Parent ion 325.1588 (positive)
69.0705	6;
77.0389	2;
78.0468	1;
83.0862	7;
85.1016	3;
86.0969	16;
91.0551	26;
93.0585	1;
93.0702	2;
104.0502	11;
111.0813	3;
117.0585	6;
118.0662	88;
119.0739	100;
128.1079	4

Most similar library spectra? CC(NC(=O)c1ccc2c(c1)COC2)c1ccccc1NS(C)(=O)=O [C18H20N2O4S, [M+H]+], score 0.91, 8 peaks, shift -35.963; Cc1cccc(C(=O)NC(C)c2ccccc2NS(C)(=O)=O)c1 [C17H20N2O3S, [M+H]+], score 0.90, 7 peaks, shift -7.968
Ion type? [M+H]+
Which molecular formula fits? C16H24N2O3S
What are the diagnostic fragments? 91.0551 = benzyl/tropylium
SMILES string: CC(NC(=O)CC(C)C1CC1)c1ccccc1NS(C)(=O)=O
Which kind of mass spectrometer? Bruker timsTOF Pro 2
Which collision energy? 60 eV
CCS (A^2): 172.4
